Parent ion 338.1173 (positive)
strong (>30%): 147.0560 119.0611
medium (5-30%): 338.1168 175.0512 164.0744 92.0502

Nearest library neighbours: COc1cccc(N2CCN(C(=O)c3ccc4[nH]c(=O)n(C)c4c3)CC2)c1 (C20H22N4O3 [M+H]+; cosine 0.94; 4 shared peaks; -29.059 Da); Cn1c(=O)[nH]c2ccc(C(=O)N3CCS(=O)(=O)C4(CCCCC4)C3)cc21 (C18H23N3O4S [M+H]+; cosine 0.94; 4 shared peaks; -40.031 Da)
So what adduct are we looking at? [M+H]+
Formula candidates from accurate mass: C15H19N3O4S (+1.2 ppm), C11H18F2N5O3P (-4.5 ppm), C12H20ClF4NO3 (+9.6 ppm); 67 CHNOPSFCl formulas within 10 ppm
Formula: C15H19N3O4S
Structure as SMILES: CC1CCN(C(=O)Cn2c(=O)[nH]c3ccccc32)CCS1(=O)=O
MS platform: Bruker timsTOF Pro 2
CE: stepped 20/40/60 eV
Collision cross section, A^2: 171.4
